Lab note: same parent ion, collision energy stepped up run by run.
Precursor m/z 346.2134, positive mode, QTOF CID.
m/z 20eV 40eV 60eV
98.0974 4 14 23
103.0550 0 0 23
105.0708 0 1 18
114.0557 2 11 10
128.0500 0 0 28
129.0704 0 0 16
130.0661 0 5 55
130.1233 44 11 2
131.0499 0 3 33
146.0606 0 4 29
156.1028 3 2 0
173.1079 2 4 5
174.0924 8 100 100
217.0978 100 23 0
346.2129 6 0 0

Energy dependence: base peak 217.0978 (C12H13N2O2+) at low CE -> 174.0924 (C11H12NO+) at high CE.
1. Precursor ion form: [M+H]+
2. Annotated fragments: 217.0978 C12H13N2O2+, 174.0924 C11H12NO+, 146.0606 C9H8NO+, 131.0499 C9H7O+, 130.1233 C7H16NO+, 130.0661 C9H8N+, 129.0704 C10H9+, 128.0500 C9H6N+
3. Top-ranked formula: C19H27N3O3
4. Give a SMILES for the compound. COC1CCN(C(=O)NCCN2CCc3ccccc3C2=O)C(C)C1
